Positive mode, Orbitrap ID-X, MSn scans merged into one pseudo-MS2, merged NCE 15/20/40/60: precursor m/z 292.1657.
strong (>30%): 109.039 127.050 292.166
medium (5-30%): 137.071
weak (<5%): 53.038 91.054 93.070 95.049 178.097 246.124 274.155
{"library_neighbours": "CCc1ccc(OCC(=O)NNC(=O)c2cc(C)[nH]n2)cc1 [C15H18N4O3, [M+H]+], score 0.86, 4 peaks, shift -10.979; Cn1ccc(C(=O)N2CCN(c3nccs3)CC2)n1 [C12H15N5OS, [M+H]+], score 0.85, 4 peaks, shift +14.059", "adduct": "[M+H]+", "neutral_mass": "291.1583", "formula": "C15H21N3O3", "rdbe": "7", "groups": "carboxylic acid; amide; piperidine; pyrazole", "smiles": "CCn1nc(C)cc1C(=O)N1CCC2(CC1)CC2C(=O)O"}
